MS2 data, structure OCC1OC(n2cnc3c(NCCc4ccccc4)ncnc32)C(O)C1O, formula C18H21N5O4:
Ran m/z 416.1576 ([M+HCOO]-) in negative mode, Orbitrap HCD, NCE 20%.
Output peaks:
44.998 26
238.109 100
370.152 13
